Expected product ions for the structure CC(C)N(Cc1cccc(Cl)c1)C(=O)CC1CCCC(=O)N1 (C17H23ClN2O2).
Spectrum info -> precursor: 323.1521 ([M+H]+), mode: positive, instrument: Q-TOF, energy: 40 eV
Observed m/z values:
m/z|intensity|Ion
70.065|6|C4H8N+
98.060|100|C5H8NO+
125.016|83|C7H6Cl+
184.053|4|C9H11ClNO+
184.089|7|C10H15ClN+
Ion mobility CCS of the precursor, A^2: 179.8
